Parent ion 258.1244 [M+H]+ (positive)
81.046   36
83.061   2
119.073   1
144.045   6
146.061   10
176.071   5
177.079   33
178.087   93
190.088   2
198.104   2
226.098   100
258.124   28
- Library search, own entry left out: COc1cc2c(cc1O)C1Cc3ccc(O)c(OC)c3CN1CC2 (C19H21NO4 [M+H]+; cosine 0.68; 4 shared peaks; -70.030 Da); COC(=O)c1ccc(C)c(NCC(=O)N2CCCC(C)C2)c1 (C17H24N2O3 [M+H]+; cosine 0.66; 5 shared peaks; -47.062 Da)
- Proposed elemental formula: C14H15N3O2
- Name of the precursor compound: methyl 1-[(1H-pyrazol-3-yl)methyl]-2,3-dihydro-1H-indole-5-carboxylate
- Annotated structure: COC(=O)c1ccc2c(c1)CCN2Cc1cc[nH]n1
- Instrument: Bruker timsTOF Pro 2
- Energy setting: 20 eV
